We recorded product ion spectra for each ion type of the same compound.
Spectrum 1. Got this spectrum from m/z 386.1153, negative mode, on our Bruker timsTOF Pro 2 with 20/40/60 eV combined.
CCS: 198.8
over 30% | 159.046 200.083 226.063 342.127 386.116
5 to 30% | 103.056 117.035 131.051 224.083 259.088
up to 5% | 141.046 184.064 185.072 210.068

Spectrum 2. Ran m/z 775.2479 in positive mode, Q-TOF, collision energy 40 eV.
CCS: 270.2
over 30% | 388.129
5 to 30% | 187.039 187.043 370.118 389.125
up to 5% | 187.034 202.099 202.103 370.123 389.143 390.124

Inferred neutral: 387.1226 from 386.1153 as [M-H]-; 387.1203 from 775.2479 as [2M+H]+
formula: C22H17N3O4
fragments: from the [2M+H]+ precursor, 388.129 C22H18N3O4+; 370.118 C22H16N3O3+; 202.099 C11H12N3O+; 187.039 C11H7O3+
smiles: c1cc(NC(=O)c2c(C)c3ccccc3oc2=O)cc(-c2nc(C)cc(=O)[nH]2)c1
